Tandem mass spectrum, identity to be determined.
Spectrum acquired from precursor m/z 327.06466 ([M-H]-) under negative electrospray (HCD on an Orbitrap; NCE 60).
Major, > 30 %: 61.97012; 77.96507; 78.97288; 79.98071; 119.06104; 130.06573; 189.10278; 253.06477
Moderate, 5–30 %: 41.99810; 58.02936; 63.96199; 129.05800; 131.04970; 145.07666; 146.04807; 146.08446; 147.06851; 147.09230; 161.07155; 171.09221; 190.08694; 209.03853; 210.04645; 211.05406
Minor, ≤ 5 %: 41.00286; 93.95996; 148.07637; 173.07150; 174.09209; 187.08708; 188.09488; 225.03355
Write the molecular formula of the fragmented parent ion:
C13H15N2O6S-
Which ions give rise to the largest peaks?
253.06477 C11H13N2O3S-, 130.06573 C9H8N-, 79.98071 H2NO2S-
Neutral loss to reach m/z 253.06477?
C2H2O3
Elemental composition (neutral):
C13H16N2O6S
What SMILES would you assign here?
O=C(O)CONS(=O)(=O)c1ccc2c(c1)CCCN2C(C)=O
